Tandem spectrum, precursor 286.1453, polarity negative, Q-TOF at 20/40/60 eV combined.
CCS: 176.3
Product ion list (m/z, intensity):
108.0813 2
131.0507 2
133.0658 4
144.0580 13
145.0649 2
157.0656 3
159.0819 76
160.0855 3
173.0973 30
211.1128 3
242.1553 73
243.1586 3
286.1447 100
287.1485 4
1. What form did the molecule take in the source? [M-H]-
2. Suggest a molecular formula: C17H21NO3
3. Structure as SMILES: Cc1c(CN(C)C(C(=O)O)C2CC2)oc2c(C)cccc12
